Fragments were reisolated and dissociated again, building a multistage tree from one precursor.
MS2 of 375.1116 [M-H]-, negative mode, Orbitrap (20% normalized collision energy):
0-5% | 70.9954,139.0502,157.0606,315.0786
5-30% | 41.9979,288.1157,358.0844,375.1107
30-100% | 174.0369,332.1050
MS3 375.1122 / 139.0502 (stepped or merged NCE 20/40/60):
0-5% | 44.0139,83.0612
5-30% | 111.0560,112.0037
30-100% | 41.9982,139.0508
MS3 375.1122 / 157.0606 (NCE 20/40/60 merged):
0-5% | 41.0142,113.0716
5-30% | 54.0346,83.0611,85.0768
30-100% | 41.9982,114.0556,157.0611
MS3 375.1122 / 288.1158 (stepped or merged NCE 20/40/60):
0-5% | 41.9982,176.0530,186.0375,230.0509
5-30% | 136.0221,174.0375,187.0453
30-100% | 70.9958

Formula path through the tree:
C17H19N4O4S-, minus C11H12N2O2S gives C6H7N2O2-
C17H19N4O4S-, minus C11H10N2OS gives C6H9N2O3-
C17H19N4O4S-, minus C2HNO3 gives C15H18N3OS-
- Give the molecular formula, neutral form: C17H20N4O4S
- Molecule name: EiM08-03954
- Give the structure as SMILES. Cc1nc(-c2ccccc2)sc1C(=O)NC(CCCNC(N)=O)C(=O)O
